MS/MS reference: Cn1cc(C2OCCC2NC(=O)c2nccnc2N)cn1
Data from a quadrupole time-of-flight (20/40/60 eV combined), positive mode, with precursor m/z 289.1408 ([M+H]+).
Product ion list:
289.1408	17
271.1300	37
207.0875	25
168.1131	13
151.0872	17
150.1030	43
133.0766	15
122.0350	13
121.0763	15
95.0607	100
94.0402	50
67.0295	11
CCS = 160.0
